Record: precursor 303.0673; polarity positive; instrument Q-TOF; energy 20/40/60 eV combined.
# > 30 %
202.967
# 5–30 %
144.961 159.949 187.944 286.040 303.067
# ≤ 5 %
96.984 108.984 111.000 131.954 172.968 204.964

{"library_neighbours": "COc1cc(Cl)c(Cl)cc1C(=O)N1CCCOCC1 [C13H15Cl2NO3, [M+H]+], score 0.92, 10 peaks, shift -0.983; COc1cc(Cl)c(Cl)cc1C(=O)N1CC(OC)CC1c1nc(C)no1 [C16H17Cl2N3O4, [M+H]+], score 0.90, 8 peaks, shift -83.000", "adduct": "[M+H]+", "formula": "C13H16Cl2N2O2", "smiles": "C1(N)CCCN(C(=O)c2cc(Cl)c(Cl)cc2OC)C1"}
